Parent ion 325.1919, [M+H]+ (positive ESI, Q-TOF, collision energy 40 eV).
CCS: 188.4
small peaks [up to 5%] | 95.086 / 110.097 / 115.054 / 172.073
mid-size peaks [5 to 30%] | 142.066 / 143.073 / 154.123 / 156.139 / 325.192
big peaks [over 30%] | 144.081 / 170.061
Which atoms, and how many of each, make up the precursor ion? C20H25N2O2+
Major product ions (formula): 170.061 C11H8NO+, 156.139 C9H18NO+, 154.123 C9H16NO+, 144.081 C10H10N+, 143.073 C10H9N+, 142.066 C10H8N+
Mass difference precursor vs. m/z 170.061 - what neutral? C9H17NO
Assigned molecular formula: C20H24N2O2
Ring/double-bond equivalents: 10
Moieties: amide; benzene ring; pyridine; pyrrolidine
Assigned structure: O=C(Cc1cnc2ccccc2c1)N1CCC(C2CCOCC2)C1
